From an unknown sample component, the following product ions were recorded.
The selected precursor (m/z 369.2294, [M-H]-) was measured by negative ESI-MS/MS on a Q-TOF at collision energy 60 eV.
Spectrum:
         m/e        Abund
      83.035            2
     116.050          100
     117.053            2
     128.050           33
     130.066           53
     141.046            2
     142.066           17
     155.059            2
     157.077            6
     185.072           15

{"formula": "C21H30N4O2", "smiles": "O=C(NCCc1c[nH]c2ccccc12)N1CCCC(CN2CCOCC2)C1"}
